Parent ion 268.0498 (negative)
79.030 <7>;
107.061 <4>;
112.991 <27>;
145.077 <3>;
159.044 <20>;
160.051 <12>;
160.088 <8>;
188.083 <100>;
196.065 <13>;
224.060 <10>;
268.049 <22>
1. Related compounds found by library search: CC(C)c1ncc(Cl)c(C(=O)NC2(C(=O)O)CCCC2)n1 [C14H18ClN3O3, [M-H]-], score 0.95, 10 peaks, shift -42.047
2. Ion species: [M-H]-
3. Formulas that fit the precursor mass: C11H12ClN3O3 (+1.3 ppm), C10H17Cl2NO3 (-5.5 ppm), C9H16FNO3S2 (+5.6 ppm), C5H12F4N3O3P (+6.8 ppm), C8H12FNO8 (+8.9 ppm); 27 CHNOPSFCl formulas within 10 ppm
4. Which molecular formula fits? C11H12ClN3O3
5. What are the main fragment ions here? 224.060 C10H11ClN3O-; 196.065 C9H11ClN3-; 188.083 C10H10N3O-; 160.088 C9H10N3-; 160.051 C8H6N3O-; 112.991 C4H2ClN2-; 79.030 C4H3N2-
6. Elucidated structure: O=C(NC1(C(=O)O)CCCC1)c1ncncc1Cl
7. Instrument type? Bruker timsTOF Pro 2
8. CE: 20/40/60 eV combined
9. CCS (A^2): 161.4
